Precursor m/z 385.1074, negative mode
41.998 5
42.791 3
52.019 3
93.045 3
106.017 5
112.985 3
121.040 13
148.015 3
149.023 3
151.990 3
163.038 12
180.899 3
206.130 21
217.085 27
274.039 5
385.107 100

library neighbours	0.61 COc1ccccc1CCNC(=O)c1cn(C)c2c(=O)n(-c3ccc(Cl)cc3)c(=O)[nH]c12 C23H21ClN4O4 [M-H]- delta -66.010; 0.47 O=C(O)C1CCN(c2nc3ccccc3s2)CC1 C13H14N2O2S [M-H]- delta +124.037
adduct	[M-H]-
formula	C19H19ClN4O3
precursor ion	C19H18ClN4O3-
fragments	274.039 C13H9ClN3O2-; 41.998 CNO-
diagnostic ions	41.998 = cyanate
smiles	Cn1cc(C(=O)NC2CCCC2)c2[nH]c(=O)n(-c3ccc(Cl)cc3)c(=O)c21
instrument	Orbitrap ID-X
collision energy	NCE 20/60 merged
